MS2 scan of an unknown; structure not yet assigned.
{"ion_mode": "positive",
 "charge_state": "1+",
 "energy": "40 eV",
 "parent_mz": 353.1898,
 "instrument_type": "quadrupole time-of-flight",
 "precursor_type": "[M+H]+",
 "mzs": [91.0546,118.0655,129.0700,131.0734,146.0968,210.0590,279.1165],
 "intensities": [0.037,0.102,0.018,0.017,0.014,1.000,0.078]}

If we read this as [M+H]+, the neutral should be 353.1898 - 1.0073 = 352.1825 Da.
Taking C18H28N2O3S from the 44 candidates at 10 ppm (+1.3 ppm error, RDBE 6).
Assign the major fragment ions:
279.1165 C14H19N2O2S+, loss of C4H10O
210.0590 C10H12NO2S+, loss of C8H17NO
118.0655 C8H8N+, loss of C10H21NO3S
91.0546 C7H7+, loss of C11H22N2O3S; benzyl/tropylium
Verdict: 2-(3-{[(2,2,5,5-tetramethyloxolan-3-yl)amino]methyl}phenyl)-1lambda6,2-thiazolidine-1,1-dione, formula C18H28N2O3S, SMILES CC1(C)CC(NCc2cccc(N3CCCS3(=O)=O)c2)C(C)(C)O1.
